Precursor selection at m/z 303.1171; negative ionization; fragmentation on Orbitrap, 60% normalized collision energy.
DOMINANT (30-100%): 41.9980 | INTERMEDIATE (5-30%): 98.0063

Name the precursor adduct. [M-H]-. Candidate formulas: C16H20N2O2S (-0.6 ppm), C10H19F3N2O5 (-0.8 ppm), C16H17F5 (-2.2 ppm), C12H23ClF2O4 (-3.0 ppm), C11H20F4N2OS (+3.7 ppm); 22 CHNOPSFCl formulas within 5 ppm. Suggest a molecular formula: C16H20N2O2S. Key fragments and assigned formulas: 98.0063 C4H4NS-, 41.9980 CNO-. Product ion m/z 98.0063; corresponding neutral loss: C12H15NO2. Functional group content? alcohol; urea; benzene ring; thiophene. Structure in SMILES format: CC(O)(CCc1ccccc1)CNC(=O)Nc1cccs1.
